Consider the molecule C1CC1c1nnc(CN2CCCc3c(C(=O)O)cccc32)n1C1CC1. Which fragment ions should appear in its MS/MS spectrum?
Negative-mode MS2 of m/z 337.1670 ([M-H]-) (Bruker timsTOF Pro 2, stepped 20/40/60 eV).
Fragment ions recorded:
abundant (> 30 %)	253.1468 [C15H17N4-] 337.1685 [C19H21N4O2-]
less abundant (5–30 %)	121.0642 [C8H9O-] 122.0718 [C6H8N3-] 131.0735 [C9H9N-] 132.0811 [C9H10N-] 293.1788 [C18H21N4-]
low abundance (≤ 5 %)	130.0655 [C9H8N-] 175.0640
CCS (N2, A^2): 183.8
